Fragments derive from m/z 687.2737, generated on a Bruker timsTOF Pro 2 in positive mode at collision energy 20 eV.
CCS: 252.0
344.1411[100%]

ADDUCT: [2M+H]+
NEUTRAL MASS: 343.1332
FORMULA: C18H18FN3O3
PRECURSOR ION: C36H37F2N6O6+
RDBE: 11
